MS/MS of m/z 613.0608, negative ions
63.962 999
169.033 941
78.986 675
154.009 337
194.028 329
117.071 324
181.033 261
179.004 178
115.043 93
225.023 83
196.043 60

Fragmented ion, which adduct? [M-H]-
So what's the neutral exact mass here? 614.0681
Which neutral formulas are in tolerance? C29H24Cl2N2O7S (-0.1 ppm), C17H20F5N4O13P (-0.6 ppm), C24H18ClF3N4O10 (+2.8 ppm), C27H21Cl2FN6O4S (-4.1 ppm), C27H26Cl2F6OS2 (-4.2 ppm); 589 CHNOPSFCl formulas within 5 ppm
Give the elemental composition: C29H24Cl2N2O7S
What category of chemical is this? Carboxylic acids and derivatives / Amino acids, peptides, and analogues
Suggested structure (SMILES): CS(=O)(=O)c1cccc(CC(NC(=O)c2c(Cl)cc3c(c2Cl)CCN(C(=O)c2ccc4ccoc4c2)C3)C(=O)O)c1
Identity: Lifitegrast
Instrument: Orbitrap ID-X
Energy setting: NCE 60%
